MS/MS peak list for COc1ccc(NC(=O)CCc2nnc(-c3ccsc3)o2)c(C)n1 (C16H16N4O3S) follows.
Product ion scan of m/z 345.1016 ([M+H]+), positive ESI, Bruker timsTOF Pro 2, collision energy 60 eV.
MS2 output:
BEGIN PEAKS
- 80.051 : 7
- 82.996 : 10
- 95.061 : 17
- 96.069 : 21
- 107.037 : 16
- 109.012 : 21
- 110.006 : 66
- 110.991 : 100
- 123.056 : 23
- 124.064 : 67
- 136.023 : 72
- 137.017 : 7
- 150.043 : 13
- 153.012 : 14
- 161.072 : 8
- 165.066 : 13
END PEAKS
CCS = 184.4
